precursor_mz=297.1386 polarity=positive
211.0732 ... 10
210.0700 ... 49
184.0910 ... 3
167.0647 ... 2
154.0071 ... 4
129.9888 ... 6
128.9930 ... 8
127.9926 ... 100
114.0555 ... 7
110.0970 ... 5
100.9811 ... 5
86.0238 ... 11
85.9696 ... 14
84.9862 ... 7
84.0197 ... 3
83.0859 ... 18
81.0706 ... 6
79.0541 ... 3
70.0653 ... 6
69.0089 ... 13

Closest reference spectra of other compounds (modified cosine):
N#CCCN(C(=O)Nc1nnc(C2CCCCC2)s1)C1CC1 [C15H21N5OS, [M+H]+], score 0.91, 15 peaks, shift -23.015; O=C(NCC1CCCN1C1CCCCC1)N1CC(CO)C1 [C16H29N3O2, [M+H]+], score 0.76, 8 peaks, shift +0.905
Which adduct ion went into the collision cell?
[M+H]+
Candidate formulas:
C14H26Cl2O2 (+1.1 ppm), C13H20N4O2S (+2.1 ppm), C11H25N2O3PS (-3.5 ppm), C10H24N4O2S2 (-9.3 ppm), C16H22FO2P (-9.5 ppm); 26 CHNOPSFCl formulas within 10 ppm
Which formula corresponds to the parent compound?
C13H20N4O2S
Structure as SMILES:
O=C(Nc1nnc(C2CCCCC2)s1)N1CCC(O)C1
MS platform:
Bruker timsTOF Pro 2
Energy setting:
60 eV
Collision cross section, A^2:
173.5
